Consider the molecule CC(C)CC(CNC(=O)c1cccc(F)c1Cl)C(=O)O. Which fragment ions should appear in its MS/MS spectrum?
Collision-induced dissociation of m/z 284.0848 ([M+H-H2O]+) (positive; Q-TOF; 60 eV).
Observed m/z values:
128.9910|100,
108.9846|23,
77.0390|12,
91.0549|12,
74.0154|9,
93.0720|4,
106.0647|3,
98.9998|3
